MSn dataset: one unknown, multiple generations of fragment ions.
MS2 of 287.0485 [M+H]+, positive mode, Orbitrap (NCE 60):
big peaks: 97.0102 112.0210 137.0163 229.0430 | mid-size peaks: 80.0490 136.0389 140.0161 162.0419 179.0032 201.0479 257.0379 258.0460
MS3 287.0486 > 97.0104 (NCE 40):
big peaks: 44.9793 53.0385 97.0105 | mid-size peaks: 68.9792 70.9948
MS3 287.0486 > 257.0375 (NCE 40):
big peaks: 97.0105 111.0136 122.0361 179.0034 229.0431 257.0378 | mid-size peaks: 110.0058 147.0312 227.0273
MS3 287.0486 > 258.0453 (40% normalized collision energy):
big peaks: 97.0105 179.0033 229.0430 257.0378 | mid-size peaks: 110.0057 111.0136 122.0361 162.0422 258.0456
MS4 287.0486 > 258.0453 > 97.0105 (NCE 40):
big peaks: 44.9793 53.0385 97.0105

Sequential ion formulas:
C14H11N2O3S+ -(CH2O)-> C13H9N2O2S+
C14H11N2O3S+ -(CHO)-> C13H10N2O2S+
{"formula": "C14H10N2O3S", "smiles": "o1ccc(-c2csc(Nc3ccc4c(c3)OCO4)n2)c1"}
